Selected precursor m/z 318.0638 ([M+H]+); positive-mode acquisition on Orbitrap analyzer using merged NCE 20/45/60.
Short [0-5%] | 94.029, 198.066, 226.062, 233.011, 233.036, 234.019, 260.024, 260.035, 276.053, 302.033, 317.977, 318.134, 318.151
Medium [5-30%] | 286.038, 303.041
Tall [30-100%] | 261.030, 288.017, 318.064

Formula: C15H12ClN3O3
Smiles: O=C(C)Nc1cc(-c2nc3ncccc3o2)cc(Cl)c1OC
